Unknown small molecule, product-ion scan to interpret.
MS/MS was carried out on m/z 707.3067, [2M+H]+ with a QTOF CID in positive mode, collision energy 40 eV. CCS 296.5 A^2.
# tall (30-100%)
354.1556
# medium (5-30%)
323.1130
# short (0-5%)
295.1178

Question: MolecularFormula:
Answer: C18H19N5O3
Question: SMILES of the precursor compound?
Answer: CNC(=O)C1Cn2c(C)nnc2CN1C(=O)c1cc2cc(C)ccc2o1
